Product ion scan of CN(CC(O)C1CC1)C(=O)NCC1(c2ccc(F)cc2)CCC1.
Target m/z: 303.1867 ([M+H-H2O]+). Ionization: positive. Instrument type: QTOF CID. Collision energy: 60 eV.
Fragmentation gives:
m=67.054 i=75 (C5H7+), m=68.050 i=307 (C4H6N+), m=81.058 i=20 (C5H7N+), m=82.066 i=88 (C5H8N+), m=83.030 i=176, m=83.073 i=133 (C5H9N+), m=96.082 i=23 (C6H10N+), m=98.097 i=156 (C6H12N+), m=109.045 i=999 (C7H6F+), m=115.053 i=32 (C9H7+)
